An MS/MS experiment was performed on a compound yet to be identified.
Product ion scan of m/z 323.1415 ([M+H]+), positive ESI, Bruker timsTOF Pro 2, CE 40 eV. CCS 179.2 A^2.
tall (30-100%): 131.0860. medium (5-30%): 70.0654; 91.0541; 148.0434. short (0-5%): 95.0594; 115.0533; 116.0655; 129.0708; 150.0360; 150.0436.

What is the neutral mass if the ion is [M+H]+? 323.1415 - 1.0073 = 322.1342 Da.
We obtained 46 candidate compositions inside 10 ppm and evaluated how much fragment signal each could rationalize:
C16H22N2O3S -2.8 ppm, 100%
C16H19FN2O4 +4.2 ppm, 99%
C17H20F2N2S +8.4 ppm, 99%
The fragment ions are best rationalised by C16H22N2O3S (delta -2.8 ppm, RDBE 7).
Product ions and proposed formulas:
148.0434 C5H10NO2S+, loss of C11H13NO
131.0860 C10H11+, loss of C6H12N2O3S
129.0708 C10H9+, loss of C6H14N2O3S
91.0541 C7H7+, loss of C9H16N2O3S; benzyl/tropylium
70.0654 C4H8N+, loss of C12H15NO3S; pyrrolinium (proline/pyrrolidine immonium)
Fragmentation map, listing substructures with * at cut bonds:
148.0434 *C1CCCN1S(C)(=O)=O
131.0860 *C1CCCc2ccccc21
129.0708 *C1CCCc2ccccc21
91.0541 *Cc1ccccc1*
The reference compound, CS(=O)(=O)N1CCCC1C(=O)NC1CCCc2ccccc21, has the formula C16H22N2O3S.
